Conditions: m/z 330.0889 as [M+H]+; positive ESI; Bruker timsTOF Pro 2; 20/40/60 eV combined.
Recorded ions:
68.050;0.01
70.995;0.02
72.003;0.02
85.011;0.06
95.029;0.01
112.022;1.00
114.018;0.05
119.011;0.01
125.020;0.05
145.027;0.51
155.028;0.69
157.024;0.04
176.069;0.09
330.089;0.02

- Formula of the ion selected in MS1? C14H15F3N3OS+
- Which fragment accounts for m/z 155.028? C6H7N2OS+
- Neutral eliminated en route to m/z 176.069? C6H6N2OS
- Chemical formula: C14H14F3N3OS
- Anyone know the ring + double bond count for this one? 8
- Annotated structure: Cc1cnc(CNC(=O)N(C)Cc2cc(F)c(F)c(F)c2)s1
